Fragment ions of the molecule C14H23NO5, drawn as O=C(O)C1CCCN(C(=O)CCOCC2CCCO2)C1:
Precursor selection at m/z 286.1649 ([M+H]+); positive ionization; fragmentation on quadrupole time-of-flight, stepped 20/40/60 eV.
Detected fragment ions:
84.0817 41 C5H10N+
85.0657 16 C5H9O+
112.0764 21 C6H10NO+
128.0713 26 C6H10NO2+
130.0870 35 C6H12NO2+
184.0976 100 C9H14NO3+
202.1081 28 C9H16NO4+
286.1657 83 C14H24NO5+
